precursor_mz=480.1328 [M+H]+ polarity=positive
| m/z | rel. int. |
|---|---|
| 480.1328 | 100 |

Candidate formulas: C11H27ClF4N7O3PS (-0.7 ppm), C16H31Cl2N3O7S (-0.9 ppm), C23H21N5O5S (-1.7 ppm), C20H28Cl2F5NS (+3.2 ppm), C16H24ClF5N5O2P (-4.4 ppm); 176 CHNOPSFCl formulas within 5 ppm. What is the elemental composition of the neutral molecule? C23H21N5O5S. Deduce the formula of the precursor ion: C23H22N5O5S+. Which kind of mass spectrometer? Orbitrap ID-X. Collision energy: NCE 15.
